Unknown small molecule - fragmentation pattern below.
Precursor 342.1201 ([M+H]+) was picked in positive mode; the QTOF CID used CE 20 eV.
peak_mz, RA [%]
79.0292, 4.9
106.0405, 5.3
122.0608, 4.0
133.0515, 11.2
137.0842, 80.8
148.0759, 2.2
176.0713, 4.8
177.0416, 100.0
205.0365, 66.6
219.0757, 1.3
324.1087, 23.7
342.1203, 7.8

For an [M+H]+ ion, the uncharged species has mass 342.1201 - 1.0073 = 341.1128 Da.
Mass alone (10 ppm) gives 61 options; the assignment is C16H15N5O4, error +1.2 ppm, RDBE 12.
Observed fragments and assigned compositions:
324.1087 C16H14N5O3+, loss of water (H2O)
205.0365 C8H5N4O3+, loss of C8H11NO
177.0416 C7H5N4O2+, loss of C9H11NO2
133.0515 C6H5N4+, loss of C10H11NO4
79.0292 C4H3N2+, loss of C12H13N3O4
Explained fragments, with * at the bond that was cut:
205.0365 *C(=O)Cn1c(-c2cnccn2)noc1=O
177.0416 *Cn1c(-c2cnccn2)noc1=O
79.0292 *c1cnccn1
Answer: C16H15N5O4, COc1ccc(C)cc1NC(=O)Cn1c(-c2cnccn2)noc1=O
